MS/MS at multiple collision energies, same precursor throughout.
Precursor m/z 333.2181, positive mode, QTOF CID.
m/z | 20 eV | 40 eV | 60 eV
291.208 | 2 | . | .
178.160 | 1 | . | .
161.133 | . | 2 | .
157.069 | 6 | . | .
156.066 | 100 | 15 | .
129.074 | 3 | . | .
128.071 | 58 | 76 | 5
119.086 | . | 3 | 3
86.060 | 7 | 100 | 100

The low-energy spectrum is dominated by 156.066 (C7H10NO3+), the high-energy spectrum by 86.060 (C4H8NO+).
Precursor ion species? [M+H]+. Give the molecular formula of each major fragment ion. 156.066 C7H10NO3+; 128.071 C6H10NO2+; 86.060 C4H8NO+. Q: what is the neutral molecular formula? C19H28N2O3. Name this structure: 4-acetyl-N-[2-(4-ethylphenyl)-2-methylpropyl]morpholine-3-carboxamide. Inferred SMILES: CCc1ccc(C(C)(C)CNC(=O)C2COCCN2C(C)=O)cc1.
